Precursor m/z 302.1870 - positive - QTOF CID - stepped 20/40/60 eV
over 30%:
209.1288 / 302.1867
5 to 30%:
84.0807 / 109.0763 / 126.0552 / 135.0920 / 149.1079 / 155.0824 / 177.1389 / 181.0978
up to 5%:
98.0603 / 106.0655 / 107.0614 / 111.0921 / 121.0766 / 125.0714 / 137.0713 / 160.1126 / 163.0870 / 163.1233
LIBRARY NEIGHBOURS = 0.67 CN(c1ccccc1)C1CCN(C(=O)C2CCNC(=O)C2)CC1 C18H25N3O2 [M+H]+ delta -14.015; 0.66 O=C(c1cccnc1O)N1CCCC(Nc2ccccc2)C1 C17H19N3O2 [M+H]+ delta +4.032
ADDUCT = [M+H]+
FORMULA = C17H23N3O2
PRECURSOR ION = C17H24N3O2+
FRAGMENTS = 209.1288 C11H17N2O2+; 181.0978 C9H13N2O2+; 177.1389 C11H17N2+; 155.0824 C7H11N2O2+; 149.1079 C9H13N2+; 126.0552 C6H8NO2+; 109.0763 C6H9N2+; 84.0807 C5H10N+
DIAGNOSTIC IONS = 84.0807 = tetrahydropyridinium (piperidine type)
SMILES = O=C1CC(C(=O)N2CCCC(Nc3ccccc3)C2)CCN1
NAME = 4-[3-(phenylamino)piperidine-1-carbonyl]piperidin-2-one
